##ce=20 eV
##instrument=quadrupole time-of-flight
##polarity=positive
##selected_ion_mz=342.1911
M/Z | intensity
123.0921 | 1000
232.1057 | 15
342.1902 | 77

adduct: [M+H]+
neutral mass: 341.1827
formula: C16H22F3N5
fragments: 123.0921 C7H11N2+
smiles: CCc1nn(C)cc1CN1CCCC(c2ncc(C(F)(F)F)[nH]2)C1
